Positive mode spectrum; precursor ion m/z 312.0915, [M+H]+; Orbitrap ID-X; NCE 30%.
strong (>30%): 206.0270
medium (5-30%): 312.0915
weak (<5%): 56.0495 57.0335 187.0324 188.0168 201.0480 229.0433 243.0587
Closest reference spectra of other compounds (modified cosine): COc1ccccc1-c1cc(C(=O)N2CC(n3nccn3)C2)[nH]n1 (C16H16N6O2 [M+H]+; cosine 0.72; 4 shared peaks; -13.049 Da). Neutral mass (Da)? 311.0841. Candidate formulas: C15H19ClNO2P (+0.1 ppm), C15H13N5OS (+0.5 ppm), C16H19Cl2NO (-0.5 ppm); 26 CHNOPSFCl formulas within 5 ppm. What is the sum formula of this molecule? C15H13N5OS. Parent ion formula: C15H14N5OS+. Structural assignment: O=C(c1csc(-c2ccccc2)n1)N1CC(n2nccn2)C1.
